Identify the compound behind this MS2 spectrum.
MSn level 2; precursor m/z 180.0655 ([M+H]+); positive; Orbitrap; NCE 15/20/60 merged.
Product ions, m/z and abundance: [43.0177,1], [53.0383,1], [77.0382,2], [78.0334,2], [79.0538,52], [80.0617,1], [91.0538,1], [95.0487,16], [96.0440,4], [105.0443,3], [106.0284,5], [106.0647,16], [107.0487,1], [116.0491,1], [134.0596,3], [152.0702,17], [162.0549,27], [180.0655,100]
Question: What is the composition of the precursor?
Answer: C9H10NO3+
Question: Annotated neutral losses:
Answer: H2O (water) to 162.0549, CO (carbon monoxide) to 152.0702
Question: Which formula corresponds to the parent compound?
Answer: C9H9NO3
Question: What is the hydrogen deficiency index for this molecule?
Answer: 6
Question: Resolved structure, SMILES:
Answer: c12cc(C(=O)O)c(=O)[nH]c1CCC2
